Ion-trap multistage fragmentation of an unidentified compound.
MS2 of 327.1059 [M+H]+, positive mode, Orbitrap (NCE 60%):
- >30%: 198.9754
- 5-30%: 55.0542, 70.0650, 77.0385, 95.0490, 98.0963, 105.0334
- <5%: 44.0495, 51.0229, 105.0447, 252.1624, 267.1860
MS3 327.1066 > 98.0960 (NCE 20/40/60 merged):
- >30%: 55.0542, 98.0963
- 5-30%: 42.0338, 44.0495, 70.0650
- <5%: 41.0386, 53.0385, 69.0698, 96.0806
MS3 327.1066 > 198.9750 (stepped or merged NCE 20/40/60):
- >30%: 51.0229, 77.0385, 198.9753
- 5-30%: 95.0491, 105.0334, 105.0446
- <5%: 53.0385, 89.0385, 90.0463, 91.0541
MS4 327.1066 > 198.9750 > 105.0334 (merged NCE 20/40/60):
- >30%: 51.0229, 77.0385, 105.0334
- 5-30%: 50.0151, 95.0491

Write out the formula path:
C15H24BrN2O+ -(C9H12BrNO)-> C6H12N+
C15H24BrN2O+ -(C7H16N2)-> C8H8BrO+ -(CH3Br)-> C7H5O+
Question: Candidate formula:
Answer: C15H23BrN2O
Question: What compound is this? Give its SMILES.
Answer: COc1ccc(CN(C)C2CCN(C)CC2)cc1Br
